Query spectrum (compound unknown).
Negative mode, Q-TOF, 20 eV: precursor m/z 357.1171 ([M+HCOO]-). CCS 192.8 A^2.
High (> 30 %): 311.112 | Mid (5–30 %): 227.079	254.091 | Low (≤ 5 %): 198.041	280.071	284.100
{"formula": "C14H15F3N4O", "groups": "urea, benzene ring, pyrazole, trifluoromethyl", "smiles": "CCc1c(NC(=O)NC)cnn1-c1cccc(C(F)(F)F)c1"}
